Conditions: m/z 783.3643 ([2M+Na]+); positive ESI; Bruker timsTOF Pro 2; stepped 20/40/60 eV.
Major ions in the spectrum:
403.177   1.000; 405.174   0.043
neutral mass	380.1867
formula	C20H29ClN2O3
